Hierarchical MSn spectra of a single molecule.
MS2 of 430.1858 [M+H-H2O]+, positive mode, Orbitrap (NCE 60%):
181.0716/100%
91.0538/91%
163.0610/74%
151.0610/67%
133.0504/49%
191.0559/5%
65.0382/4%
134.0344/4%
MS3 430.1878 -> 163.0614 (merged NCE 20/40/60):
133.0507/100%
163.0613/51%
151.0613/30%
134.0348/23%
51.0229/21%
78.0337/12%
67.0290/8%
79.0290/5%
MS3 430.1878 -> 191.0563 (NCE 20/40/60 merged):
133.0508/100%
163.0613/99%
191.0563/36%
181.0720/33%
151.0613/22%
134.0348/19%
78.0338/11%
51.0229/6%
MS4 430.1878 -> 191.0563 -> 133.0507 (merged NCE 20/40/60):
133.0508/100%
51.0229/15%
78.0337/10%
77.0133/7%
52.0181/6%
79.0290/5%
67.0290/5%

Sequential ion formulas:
C24H24N5O3+ -(C17H17NO2)-> C7H7N4O+
C24H24N5O3+ -(C16H17NO)-> C8H7N4O2+ -(C2H2O2)-> C6H5N4+
{"formula": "C24H25N5O4", "smiles": "COc1cccc(C(O)CN(Cc2ccccc2)C(=O)Cn2cnc3c(cnn3C)c2=O)c1"}
